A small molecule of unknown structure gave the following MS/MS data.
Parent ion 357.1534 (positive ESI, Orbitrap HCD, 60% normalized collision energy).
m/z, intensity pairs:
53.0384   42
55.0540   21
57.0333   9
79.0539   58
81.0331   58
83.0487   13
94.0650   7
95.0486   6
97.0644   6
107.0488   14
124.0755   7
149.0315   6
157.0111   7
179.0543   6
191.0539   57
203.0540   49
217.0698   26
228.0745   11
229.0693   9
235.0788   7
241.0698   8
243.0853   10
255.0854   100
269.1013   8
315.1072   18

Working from [M+H]+: M = 357.1534 - 1.0073 = 356.1461 Da.
Formula: C16H19F3N4O2, +0.3 ppm, RDBE 8 (one of 40 candidates at 5 ppm).
The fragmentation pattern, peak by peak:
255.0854 C11H10F3N4+, loss of C5H10O2
217.0698 C8H8F3N4+, loss of C8H12O2
203.0540 C7H6F3N4+, loss of C9H14O2
191.0539 C6H6F3N4+, loss of C10H14O2
81.0331 C5H5O+, loss of C11H15F3N4O
79.0539 C6H7+, loss of C10H13F3N4O2
53.0384 C4H5+, loss of C12H15F3N4O2
Identified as Ketohexokinase inhibitor 1 (C16H19F3N4O2); SMILES: CC1CCN1c1nc(N2CC3C(CC(=O)O)C3C2)cc(C(F)(F)F)n1
